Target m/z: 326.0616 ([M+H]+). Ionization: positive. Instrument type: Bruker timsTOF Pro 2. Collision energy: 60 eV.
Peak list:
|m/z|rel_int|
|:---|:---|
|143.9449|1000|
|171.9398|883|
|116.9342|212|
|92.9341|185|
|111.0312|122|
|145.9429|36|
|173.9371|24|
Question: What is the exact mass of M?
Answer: 325.0538
Question: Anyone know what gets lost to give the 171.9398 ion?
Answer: C7H14N4
Question: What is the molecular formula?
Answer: C12H16BrN5O
Question: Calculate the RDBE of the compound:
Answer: 7
Question: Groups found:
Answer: amide, aryl bromide
Question: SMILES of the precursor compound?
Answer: CCn1cnnc1NC(=O)c1cc(Br)cn1C(C)C
